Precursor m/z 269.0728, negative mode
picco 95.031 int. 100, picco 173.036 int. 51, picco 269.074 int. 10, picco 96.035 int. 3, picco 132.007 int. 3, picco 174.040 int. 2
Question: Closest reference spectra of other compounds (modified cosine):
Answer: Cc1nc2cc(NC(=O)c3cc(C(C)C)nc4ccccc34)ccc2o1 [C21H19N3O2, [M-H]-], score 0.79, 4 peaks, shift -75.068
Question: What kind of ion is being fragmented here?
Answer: [M-H]-
Question: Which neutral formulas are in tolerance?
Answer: C15H11FN2O2 (-1.4 ppm), C9H19ClN2O3S (-1.5 ppm), C13H16FO3P (-7.5 ppm); 31 CHNOPSFCl formulas within 10 ppm
Question: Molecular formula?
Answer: C15H11FN2O2
Question: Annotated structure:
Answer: Cc1nc2ccc(NC(=O)c3ccc(F)cc3)cc2o1
Question: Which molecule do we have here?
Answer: 4-fluoro-N-(2-methyl-1,3-benzoxazol-6-yl)benzamide
Question: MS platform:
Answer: Bruker timsTOF Pro 2
Question: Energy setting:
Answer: 40 eV
Question: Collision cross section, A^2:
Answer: 161.6
